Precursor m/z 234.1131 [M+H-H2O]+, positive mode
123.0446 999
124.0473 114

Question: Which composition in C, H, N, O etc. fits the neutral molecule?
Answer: C13H17NO4
Question: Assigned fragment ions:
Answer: 123.0446 C7H7O2+
Question: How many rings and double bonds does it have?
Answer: 6
Question: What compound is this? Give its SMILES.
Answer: Cc1cc(C)c(C(=O)N2CCCC2CC(=O)O)o1
Question: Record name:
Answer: 2-[1-(3,5-dimethylfuran-2-carbonyl)pyrrolidin-2-yl]acetic acid
Question: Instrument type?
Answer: Bruker timsTOF Pro 2
Question: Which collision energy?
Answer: 40 eV
Question: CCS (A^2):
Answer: 148.6
